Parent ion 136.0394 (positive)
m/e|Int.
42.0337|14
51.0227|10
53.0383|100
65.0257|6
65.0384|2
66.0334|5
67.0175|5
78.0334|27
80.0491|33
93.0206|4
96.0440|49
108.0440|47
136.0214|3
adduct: [M+H-H2O]+
neutral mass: 153.0426
formula: C7H7NO3
fragments: 108.0440 C6H6NO+; 96.0440 C5H6NO+; 93.0206 C5H3NO+; 80.0491 C5H6N+; 78.0334 C5H4N+; 66.0334 C4H4N+; 65.0257 C4H3N+
smiles: Cn1cccc(C(=O)O)c1=O
instrument: Orbitrap ID-X
collision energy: NCE 45
